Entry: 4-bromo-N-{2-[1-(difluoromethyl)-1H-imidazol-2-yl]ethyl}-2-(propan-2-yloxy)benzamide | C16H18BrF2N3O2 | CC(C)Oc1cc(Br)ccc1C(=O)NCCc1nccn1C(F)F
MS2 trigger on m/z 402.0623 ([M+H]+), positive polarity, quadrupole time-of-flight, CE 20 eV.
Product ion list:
# major (above 30% of base peak)
240.986 [C10H10BrO2+], 360.016 [C13H13BrF2N3O2+], 402.063 [C16H19BrF2N3O2+]
# moderate (5-30%)
145.058 [C6H7F2N2+], 162.084 [C6H10F2N3+], 198.940 [C7H4BrO2+]
Ion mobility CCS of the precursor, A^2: 187.1
